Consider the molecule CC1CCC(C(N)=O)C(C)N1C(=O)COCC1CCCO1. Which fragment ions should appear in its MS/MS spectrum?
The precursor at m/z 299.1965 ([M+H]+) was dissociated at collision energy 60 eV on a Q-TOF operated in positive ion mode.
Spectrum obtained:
67.0544 100 C5H7+
77.0388 19 C6H5+
80.0499 18 C5H6N+
81.0701 17 C6H9+
84.0803 17 C5H10N+
85.0648 67 C5H9O+
95.0855 71 C7H11+
105.0703 19 C8H9+
112.1127 34 C7H14N+
114.0911 22 C6H12NO+
122.0968 35 C8H12N+
140.1071 24 C8H14NO+
CCS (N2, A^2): 172.2
